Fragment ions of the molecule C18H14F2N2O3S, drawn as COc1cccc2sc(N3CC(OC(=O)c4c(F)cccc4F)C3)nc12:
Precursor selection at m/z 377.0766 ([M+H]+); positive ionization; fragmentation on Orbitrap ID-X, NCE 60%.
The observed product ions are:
strong (>30%): 203.027 [C10H7N2OS+] 204.035 [C10H8N2OS+] 219.059 [C11H11N2OS+]
medium (5-30%): 141.015 [C7H3F2O+] 177.024 [C9H7NOS+] 179.040
weak (<5%): 164.016 [C8H6NOS+] 192.048 [C10H10NOS+] 193.043 [C9H9N2OS+]
